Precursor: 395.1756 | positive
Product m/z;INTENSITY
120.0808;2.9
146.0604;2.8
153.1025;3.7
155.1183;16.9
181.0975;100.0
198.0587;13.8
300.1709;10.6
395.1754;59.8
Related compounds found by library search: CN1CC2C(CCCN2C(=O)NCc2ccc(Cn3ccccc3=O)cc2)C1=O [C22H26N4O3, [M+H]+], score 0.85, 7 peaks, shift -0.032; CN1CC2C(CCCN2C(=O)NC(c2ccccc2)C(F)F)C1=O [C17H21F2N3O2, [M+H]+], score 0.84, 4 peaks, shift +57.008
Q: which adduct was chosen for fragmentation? [M+H]+
Which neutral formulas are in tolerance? C18H26N4O4S (+2.1 ppm), C12H28F2N4O6S (-3.6 ppm), C19H19FN8O (+4.4 ppm), C15H28Cl2N6O2 (+8.2 ppm); 112 CHNOPSFCl formulas within 10 ppm
MolecularFormula: C18H26N4O4S
Fragmentation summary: 300.1709 C17H22N3O2+; 198.0587 C9H12NO2S+; 181.0975 C9H13N2O2+; 155.1183 C8H15N2O+; 153.1025 C8H13N2O+
Tentative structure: CNS(=O)(=O)Cc1ccc(CNC(=O)N2CCCC3C(=O)N(C)CC32)cc1
Instrument: Bruker timsTOF Pro 2
Which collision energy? 20 eV
Collision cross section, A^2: 179.0
